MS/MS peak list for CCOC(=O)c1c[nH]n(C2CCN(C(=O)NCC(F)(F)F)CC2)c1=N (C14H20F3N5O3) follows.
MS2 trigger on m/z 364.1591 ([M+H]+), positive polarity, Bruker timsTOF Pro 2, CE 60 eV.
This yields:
# >30%
84.081 [C5H10N+]	110.035 [C4H4N3O+]	136.015 [C5H2N3O2+]
# 5-30%
82.065 [C5H8N+]	122.035 [C5H4N3O+]	128.046	140.046 [C5H6N3O2+]	219.089
CCS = 176.5
